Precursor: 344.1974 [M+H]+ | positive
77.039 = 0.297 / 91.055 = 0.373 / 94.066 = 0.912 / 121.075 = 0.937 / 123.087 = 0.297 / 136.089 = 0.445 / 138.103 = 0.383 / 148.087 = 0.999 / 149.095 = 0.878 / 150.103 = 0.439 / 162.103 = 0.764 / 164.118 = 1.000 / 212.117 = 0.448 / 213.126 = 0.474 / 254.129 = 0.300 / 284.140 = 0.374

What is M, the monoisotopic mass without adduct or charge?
343.1896
Candidate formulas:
C19H25N3O3 (+1.5 ppm), C18H30ClNO3 (-3.8 ppm), C12H30FN5OS2 (+7.4 ppm), C17H24F3N3O (+8.7 ppm); 39 CHNOPSFCl formulas within 10 ppm
Top-ranked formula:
C19H25N3O3
Elemental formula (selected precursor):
C19H26N3O3+
Product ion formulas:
164.118 C9H14N3+; 148.087 C8H10N3+; 121.075 C7H9N2+
Key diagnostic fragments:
91.055 = benzyl/tropylium, 77.039 = phenyl
Compute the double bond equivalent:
9
Connectivity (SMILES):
CCc1cc(C)nc(N2CCOC(c3ccc(OC)c(OC)c3)C2)n1
MS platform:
Bruker timsTOF Pro 2
Energy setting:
60 eV
CCS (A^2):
181.6
